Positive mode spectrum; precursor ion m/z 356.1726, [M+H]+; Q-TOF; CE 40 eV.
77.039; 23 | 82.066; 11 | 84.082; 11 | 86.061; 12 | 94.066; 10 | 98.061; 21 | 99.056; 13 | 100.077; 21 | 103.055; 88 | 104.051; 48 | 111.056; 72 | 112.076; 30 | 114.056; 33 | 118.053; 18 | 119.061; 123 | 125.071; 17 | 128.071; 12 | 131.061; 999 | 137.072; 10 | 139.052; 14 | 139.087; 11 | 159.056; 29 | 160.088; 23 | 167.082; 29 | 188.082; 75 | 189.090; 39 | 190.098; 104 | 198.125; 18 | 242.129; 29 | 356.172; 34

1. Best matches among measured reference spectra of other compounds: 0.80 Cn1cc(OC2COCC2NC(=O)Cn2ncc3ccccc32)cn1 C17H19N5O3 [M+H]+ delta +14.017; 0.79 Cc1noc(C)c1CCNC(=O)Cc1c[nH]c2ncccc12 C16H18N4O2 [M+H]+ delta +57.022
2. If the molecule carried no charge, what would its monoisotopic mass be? 355.1644
3. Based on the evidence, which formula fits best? C18H21N5O3
4. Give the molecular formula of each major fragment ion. 190.098 C10H12N3O+; 131.061 C8H7N2+; 119.061 C7H7N2+
5. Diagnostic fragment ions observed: 77.039 = phenyl
6. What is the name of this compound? 2-(2H-indazol-2-yl)-N-methyl-N-[(3S,4S)-4-[(1-methyl-1H-pyrazol-4-yl)oxy]oxolan-3-yl]acetamide
7. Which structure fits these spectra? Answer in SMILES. CN(C(=O)Cn1cc2ccccc2n1)C1COCC1Oc1cnn(C)c1
